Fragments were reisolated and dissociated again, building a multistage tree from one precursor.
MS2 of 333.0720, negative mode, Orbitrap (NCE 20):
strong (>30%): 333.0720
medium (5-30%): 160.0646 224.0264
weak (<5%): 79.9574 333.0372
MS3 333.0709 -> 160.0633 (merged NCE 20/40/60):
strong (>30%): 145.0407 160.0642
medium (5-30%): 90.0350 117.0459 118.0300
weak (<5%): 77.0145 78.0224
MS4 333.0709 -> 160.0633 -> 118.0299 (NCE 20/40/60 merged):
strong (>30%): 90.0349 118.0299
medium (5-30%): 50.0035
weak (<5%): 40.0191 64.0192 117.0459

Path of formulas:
C16H14FN2O3S- -(C7H6FO2S)-> C9H8N2O- -(C2H4N)-> C7H4NO-
1. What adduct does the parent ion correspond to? [M-H]-
2. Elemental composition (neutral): C16H15FN2O3S
3. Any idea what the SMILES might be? CN1C(=O)Cc2cc(NS(=O)(=O)Cc3ccc(F)cc3)ccc21
